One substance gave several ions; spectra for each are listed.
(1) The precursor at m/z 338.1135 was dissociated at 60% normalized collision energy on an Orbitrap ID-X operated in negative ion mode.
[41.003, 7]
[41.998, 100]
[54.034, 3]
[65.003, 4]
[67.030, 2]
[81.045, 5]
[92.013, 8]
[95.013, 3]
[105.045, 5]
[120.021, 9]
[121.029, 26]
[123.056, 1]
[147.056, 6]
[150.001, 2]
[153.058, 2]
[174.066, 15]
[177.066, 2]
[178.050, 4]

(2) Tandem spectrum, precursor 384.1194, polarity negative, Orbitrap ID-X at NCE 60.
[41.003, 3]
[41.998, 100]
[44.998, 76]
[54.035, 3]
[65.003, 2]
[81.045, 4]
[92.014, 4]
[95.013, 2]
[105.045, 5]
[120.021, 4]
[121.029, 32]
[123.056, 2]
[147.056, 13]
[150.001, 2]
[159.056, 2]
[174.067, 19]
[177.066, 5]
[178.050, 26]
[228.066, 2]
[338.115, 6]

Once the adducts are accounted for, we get 339.1208 from 338.1135 as [M-H]-, 339.1212 from 384.1194 as [M+HCOO]-.
formula: C18H17N3O4
fragments: from the [M+HCOO]- precursor, 178.050 C9H8NO3-, 174.067 C9H8N3O-, 121.029 C7H5O2-, 44.998 CHO2-, 41.998 CNO-
smiles: COC(=O)c1ccc(C(=O)NCc2ccc(-c3ccnn3C)o2)cc1
